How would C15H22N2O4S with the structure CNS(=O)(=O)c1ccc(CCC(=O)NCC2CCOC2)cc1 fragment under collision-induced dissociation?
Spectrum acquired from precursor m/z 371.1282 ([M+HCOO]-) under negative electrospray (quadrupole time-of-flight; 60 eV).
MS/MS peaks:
| m/z | rel. int. | ion |
|---|---|---|
| 63.962 | 24 | O2S- |
| 64.970 | 50 | HO2S- |
| 93.997 | 999 | CH4NO2S- |
| 112.077 | 46 | C6H10NO- |
| 132.081 | 177 | C9H10N- |
| 167.017 | 139 | C8H7O2S- |
| 168.025 | 73 | C8H8O2S- |
| 170.028 | 419 | C7H8NO2S- |
| 196.044 | 72 | C9H10NO2S- |
| 198.062 | 62 |  |
| 224.038 | 57 | C10H10NO3S- |
